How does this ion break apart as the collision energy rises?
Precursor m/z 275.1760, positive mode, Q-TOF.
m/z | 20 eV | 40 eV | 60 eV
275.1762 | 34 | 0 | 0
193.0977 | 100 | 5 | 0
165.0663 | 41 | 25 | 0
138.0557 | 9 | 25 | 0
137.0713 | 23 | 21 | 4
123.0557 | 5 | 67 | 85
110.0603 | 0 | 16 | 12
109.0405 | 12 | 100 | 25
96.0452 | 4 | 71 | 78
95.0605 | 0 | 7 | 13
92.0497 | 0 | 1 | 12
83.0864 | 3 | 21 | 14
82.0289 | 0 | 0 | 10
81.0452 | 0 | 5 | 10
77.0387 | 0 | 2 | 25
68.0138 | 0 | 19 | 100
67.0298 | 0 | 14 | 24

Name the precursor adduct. [M+H]+. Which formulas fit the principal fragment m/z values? 193.0977 C10H13N2O2+, 165.0663 C8H9N2O2+, 138.0557 C7H8NO2+, 137.0713 C7H9N2O+, 123.0557 C6H7N2O+, 110.0603 C6H8NO+, 96.0452 C5H6NO+, 92.0497 C6H6N+. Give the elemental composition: C16H22N2O2. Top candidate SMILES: C#CCN(C(=O)c1c(CC)noc1C)C1CCCCC1.
